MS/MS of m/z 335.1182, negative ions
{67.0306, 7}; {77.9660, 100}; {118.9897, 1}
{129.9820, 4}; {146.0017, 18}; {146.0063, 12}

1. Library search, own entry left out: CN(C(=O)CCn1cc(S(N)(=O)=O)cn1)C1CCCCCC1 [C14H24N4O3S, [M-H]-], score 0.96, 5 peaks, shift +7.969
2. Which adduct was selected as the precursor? [M-H]-
3. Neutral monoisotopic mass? 336.1256
4. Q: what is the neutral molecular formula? C15H20N4O3S
5. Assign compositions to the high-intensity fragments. 146.0017 C3H4N3O2S-; 77.9660 NO2S-; 67.0306 C3H3N2-
6. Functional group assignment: amide, sulfonamide, benzene ring, pyrazole
7. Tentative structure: CC(CNC(=O)CCn1cc(S(N)(=O)=O)cn1)c1ccccc1
8. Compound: N-(2-phenylpropyl)-3-(4-sulfamoyl-1H-pyrazol-1-yl)propanamide
9. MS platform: Bruker timsTOF Pro 2
10. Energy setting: 60 eV
11. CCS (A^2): 176.1
